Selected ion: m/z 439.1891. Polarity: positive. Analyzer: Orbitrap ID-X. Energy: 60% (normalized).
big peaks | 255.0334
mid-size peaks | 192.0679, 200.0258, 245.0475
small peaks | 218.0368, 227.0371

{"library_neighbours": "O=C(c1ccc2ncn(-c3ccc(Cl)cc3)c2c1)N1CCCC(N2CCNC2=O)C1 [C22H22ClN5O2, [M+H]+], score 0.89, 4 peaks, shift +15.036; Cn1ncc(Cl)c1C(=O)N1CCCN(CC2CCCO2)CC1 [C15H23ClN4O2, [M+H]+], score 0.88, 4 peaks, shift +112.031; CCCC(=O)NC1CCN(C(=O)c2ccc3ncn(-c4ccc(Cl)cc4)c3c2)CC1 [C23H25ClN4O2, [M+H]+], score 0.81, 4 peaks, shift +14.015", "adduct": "[M+H]+", "formula": "C24H27ClN4O2", "fragments": "192.0679 C13H8N2+", "smiles": "O=C(c1ccc2ncn(-c3ccc(Cl)cc3)c2c1)N1CCCN(CC2CCCO2)CC1"}
